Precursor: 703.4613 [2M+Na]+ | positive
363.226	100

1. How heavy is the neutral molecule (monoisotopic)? 340.2362
2. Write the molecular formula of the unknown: C18H32N2O4
3. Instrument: Bruker timsTOF Pro 2
4. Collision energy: stepped 20/40/60 eV
5. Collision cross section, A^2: 268.2
